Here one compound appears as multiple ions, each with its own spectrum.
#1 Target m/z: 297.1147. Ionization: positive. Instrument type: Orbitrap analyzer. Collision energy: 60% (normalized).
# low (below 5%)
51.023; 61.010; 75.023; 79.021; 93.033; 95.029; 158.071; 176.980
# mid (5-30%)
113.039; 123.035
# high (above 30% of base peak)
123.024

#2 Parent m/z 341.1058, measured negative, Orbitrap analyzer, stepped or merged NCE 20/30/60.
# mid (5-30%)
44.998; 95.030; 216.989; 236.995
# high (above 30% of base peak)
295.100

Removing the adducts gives 296.1074 from 297.1147 as [M+H]+, 296.1076 from 341.1058 as [M+HCOO]-.
Formula: C16H13FN4O
Fragments: from the [M+H]+ precursor, 123.024 C7H4FO+
Smiles: Cn1cnc(-c2cccc(NC(=O)c3ccc(F)cc3)c2)n1
